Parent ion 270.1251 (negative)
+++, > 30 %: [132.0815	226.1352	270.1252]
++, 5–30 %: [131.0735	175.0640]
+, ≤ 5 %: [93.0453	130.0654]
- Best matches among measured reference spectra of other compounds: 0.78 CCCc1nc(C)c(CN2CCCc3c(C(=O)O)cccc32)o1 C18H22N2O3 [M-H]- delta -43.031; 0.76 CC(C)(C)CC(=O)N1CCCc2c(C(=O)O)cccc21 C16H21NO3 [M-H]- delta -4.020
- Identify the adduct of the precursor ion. [M-H]-
- Provide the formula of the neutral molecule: C15H17N3O2
- Fragment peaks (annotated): 226.1352 C14H16N3-, 175.0640 C10H9NO2-, 132.0815 C9H10N-, 131.0735 C9H9N-, 93.0453 C5H5N2-
- What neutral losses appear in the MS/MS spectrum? CO2 (carbon dioxide) to 226.1352
- Write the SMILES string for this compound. Cn1ccc(CN2CCCc3c(C(=O)O)cccc32)n1
- Name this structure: 1-[(1-methyl-1H-pyrazol-3-yl)methyl]-1,2,3,4-tetrahydroquinoline-5-carboxylic acid
- Which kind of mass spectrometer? Bruker timsTOF Pro 2
- Which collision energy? stepped 20/40/60 eV
- CCS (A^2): 174.8
